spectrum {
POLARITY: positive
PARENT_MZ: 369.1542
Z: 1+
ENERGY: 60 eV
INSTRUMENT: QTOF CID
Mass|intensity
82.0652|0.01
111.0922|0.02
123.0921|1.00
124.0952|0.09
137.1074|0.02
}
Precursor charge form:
[M+H]+
Formula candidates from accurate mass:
C17H19F3N4O2 (+2.5 ppm), C10H22FN8O4P (-4.5 ppm), C16H23F3O6 (+6.1 ppm), C17H31Cl2O2P (+8.3 ppm); 88 CHNOPSFCl formulas within 10 ppm
Based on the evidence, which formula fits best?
C17H19F3N4O2
Assign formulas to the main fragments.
123.0921 C7H11N2+
What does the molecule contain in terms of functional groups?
amide, benzene ring, pyrazole, aryl fluoride
Any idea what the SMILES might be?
Cc1nn(C)c(C)c1CCC(=O)NCC(=O)Nc1ccc(F)c(F)c1F
